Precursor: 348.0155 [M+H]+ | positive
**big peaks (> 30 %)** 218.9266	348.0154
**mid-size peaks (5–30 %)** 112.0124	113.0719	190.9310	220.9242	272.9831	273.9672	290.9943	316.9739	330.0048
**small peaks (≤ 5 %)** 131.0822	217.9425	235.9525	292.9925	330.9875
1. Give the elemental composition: C12H12BrF2N3O2
2. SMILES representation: CNC(=O)NC1CN(C(=O)c2cc(F)cc(Br)c2F)C1
3. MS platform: Bruker timsTOF Pro 2
4. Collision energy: stepped 20/40/60 eV
5. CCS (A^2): 167.6
